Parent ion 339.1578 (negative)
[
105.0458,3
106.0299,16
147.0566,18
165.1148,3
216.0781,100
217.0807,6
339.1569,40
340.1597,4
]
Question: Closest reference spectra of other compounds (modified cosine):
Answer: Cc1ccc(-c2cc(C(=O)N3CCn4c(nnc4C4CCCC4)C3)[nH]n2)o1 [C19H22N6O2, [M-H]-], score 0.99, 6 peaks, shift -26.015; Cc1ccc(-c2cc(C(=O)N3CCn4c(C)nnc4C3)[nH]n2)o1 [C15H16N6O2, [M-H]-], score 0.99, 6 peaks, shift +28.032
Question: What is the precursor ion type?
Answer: [M-H]-
Question: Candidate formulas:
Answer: C17H20N6O2 (+0.9 ppm), C17H28N2OS2 (+2.3 ppm), C16H24N2O6 (+4.8 ppm), C21H24O4 (-7.0 ppm); 48 CHNOPSFCl formulas within 10 ppm
Question: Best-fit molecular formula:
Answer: C17H20N6O2
Question: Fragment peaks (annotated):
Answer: 216.0781 C11H10N3O2-, 147.0566 C8H7N2O-, 105.0458 C6H5N2-
Question: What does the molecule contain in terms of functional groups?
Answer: amide; furan; pyrazole
Question: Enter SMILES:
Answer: Cc1ccc(-c2cc(C(=O)N3CCn4c(nnc4C(C)C)C3)[nH]n2)o1
Question: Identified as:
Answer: 3-(5-methylfuran-2-yl)-5-[3-(propan-2-yl)-5H,6H,7H,8H-[1,2,4]triazolo[4,3-a]pyrazine-7-carbonyl]-1H-pyrazole
Question: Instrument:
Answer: Bruker timsTOF Pro 2
Question: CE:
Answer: stepped 20/40/60 eV
Question: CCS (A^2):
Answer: 194.0
